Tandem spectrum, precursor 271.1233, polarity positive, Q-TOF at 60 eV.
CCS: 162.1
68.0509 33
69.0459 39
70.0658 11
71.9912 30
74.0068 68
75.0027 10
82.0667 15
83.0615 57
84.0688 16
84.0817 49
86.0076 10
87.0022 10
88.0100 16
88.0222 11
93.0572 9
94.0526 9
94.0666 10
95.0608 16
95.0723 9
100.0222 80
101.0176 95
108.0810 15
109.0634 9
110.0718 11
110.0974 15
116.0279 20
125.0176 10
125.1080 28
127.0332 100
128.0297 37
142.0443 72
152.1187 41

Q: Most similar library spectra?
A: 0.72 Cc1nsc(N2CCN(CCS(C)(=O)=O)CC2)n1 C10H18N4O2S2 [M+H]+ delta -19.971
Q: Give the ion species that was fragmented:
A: [M+H]+
Q: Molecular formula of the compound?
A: C11H18N4O2S
Q: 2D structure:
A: CCC(C(=O)O)N1CCN(c2nc(C)ns2)CC1
